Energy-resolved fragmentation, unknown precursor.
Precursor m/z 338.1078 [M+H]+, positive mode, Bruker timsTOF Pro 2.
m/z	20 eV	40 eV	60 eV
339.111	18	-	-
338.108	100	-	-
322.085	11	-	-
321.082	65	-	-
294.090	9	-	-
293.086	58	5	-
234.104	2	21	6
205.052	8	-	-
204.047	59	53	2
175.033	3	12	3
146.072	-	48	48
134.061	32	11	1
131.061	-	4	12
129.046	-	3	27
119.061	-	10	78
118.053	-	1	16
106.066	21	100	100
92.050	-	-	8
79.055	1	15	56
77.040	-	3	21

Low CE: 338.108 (C17H16N5OS+) most intense. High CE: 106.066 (C7H8N+) most intense.
Question: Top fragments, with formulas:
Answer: 321.082 C17H13N4OS+; 293.086 C16H13N4S+; 134.061 C8H8NO+; 106.066 C7H8N+; 79.055 C6H7+; 77.040 C6H5+
Question: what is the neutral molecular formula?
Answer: C17H15N5OS
Question: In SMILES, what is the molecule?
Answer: Cn1c2ccccc2n2c(SC(C(N)=O)c3ccccc3)nnc12
